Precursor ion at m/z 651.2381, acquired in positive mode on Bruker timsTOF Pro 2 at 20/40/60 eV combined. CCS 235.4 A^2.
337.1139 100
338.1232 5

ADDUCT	[2M+Na]+
FORMULA	C15H17F3N2O2
RDBE	7
